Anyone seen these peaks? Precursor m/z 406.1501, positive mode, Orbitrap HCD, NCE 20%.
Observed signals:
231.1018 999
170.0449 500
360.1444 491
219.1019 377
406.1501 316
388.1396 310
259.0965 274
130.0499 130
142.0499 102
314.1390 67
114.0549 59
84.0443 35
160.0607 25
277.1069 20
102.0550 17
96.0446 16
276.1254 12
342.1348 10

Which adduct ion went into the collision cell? [M+H]+. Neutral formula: C20H23NO8. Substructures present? carboxylic acid, amide, benzene ring. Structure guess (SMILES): CCCc1cc(=O)oc2c(C)c(OCC(=O)NC(CCC(=O)O)C(=O)O)ccc12. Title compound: EiM07-16914.
